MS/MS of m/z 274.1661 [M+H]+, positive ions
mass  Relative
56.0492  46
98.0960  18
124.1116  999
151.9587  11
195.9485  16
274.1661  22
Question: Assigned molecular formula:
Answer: C14H19N5O
Question: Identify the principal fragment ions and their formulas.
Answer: 124.1116 C8H14N+; 56.0492 C3H6N+
Question: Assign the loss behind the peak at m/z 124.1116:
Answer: C6H6N4O
Question: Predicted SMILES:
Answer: Cn1ccc(-c2noc(C3CCN3C3CCCC3)n2)n1
Question: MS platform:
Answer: Orbitrap ID-X
Question: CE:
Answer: NCE 20%
